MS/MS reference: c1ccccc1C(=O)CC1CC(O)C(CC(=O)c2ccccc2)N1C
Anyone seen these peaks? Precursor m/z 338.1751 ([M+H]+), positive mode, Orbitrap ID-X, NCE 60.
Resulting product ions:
5-30%: 70.0647	91.0538	200.1067
>30%: 98.0595	105.0330
